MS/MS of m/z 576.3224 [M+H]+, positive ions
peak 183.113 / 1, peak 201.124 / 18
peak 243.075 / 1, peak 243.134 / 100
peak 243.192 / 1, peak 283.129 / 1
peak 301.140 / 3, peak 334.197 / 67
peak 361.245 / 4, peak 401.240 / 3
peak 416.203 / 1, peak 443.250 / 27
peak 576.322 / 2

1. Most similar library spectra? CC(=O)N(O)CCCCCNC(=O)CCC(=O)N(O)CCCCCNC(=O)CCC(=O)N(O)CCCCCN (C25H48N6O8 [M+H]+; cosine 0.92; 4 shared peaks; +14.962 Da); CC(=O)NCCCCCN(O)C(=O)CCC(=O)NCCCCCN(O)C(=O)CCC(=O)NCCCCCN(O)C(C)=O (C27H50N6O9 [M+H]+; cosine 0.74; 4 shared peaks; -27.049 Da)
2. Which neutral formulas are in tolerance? C24H43ClF5N7O (+2.3 ppm), C25H45N5O10 (-2.6 ppm), C29H46ClN7OS (-3.8 ppm), C22H45F4N9S2 (-4.2 ppm); 129 CHNOPSFCl formulas within 5 ppm
3. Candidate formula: C25H45N5O10
4. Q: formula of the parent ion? C25H46N5O10+
5. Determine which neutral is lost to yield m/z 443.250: C5H11NO3
6. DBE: 6
7. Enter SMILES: CC(=O)N(O)CCCCCNC(=O)CCC(=O)N(O)CCCCCNC(=O)CCC(=O)N(O)CCCCC(=O)O
8. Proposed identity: MFO-1
9. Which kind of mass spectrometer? Orbitrap ID-X
10. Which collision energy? NCE 20
